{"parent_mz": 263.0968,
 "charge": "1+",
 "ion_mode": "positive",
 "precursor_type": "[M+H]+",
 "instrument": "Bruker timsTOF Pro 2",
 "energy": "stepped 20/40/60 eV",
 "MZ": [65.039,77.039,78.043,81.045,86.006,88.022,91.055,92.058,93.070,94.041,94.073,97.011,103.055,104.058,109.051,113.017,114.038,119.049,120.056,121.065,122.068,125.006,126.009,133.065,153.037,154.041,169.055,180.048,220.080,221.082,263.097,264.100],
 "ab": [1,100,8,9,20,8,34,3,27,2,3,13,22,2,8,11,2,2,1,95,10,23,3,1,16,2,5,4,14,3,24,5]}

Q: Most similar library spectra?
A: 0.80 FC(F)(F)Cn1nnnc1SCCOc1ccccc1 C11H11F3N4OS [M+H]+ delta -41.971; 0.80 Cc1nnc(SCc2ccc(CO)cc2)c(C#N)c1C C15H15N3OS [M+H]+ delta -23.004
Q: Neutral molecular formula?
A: C12H14N4OS
Q: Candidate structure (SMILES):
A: c1cccc(OCCSc2nnnn2C2CC2)c1
Q: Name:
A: 1-cyclopropyl-5-[(2-phenoxyethyl)sulfanyl]-1H-1,2,3,4-tetrazole
